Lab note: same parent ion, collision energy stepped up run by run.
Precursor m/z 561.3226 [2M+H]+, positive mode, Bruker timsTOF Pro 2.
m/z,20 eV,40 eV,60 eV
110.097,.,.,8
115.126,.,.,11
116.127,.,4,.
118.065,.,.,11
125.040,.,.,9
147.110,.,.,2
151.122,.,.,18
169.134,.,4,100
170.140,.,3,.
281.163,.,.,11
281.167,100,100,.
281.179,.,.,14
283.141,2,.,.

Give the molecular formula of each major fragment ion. 169.134 C9H17N2O+, 151.122 C9H15N2+, 118.065 C8H8N+. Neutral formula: C15H21FN2O2. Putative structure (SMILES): CNCC1CCN(C(=O)CCOc2ccccc2F)C1. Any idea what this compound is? 3-(2-fluorophenoxy)-1-{3-[(methylamino)methyl]pyrrolidin-1-yl}propan-1-one.
